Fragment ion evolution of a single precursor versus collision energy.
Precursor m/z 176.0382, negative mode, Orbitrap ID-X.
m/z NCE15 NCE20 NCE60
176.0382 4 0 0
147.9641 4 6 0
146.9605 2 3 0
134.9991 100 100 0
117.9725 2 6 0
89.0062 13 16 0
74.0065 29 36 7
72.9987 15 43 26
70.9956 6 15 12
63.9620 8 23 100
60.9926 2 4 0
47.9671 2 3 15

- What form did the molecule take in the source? [M-H]-
- Proposed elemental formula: C6H11NO3S
- Structural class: Carboxylic acids and derivatives / Amino acids, peptides, and analogues
- Report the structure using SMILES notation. C=CC[S+]([O-])CC(N)C(=O)O
- Name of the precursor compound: Alliin
